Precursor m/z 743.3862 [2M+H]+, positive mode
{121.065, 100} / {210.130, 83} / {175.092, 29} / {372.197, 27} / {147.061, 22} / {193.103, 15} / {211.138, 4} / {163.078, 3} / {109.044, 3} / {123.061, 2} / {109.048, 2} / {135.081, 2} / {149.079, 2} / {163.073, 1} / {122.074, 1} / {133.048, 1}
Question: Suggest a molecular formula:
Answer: C22H26FNO3
Question: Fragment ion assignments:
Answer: 372.197 C22H27FNO3+, 175.092 C12H12F+, 109.044 C7H6F+
Question: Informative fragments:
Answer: 109.044 = fluorobenzyl
Question: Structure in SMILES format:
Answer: COc1ccc(CCC(=O)NCC2(c3cccc(F)c3)CCOCC2)cc1
Question: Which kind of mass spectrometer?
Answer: Bruker timsTOF Pro 2
Question: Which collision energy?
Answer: 60 eV
Question: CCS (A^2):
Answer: 274.8
